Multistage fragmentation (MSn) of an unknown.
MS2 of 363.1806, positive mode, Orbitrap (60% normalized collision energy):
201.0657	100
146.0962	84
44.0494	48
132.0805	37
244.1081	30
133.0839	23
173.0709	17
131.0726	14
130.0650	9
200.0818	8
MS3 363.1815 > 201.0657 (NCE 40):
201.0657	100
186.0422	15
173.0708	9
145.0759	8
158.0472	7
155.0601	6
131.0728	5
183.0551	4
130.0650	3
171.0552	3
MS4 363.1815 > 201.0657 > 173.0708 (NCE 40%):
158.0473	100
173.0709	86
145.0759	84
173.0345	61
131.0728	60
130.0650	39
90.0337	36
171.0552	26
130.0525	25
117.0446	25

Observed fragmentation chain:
C21H23N4O2+ -(C10H14N2)-> C11H9N2O2+ -(CO)-> C10H9N2O+
Which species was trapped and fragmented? [M+H]+
Determine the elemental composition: C21H22N4O2
Annotation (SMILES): Cn1c(=O)ccc2ccc(NC(=O)NCCN3CCc4ccccc43)cc21
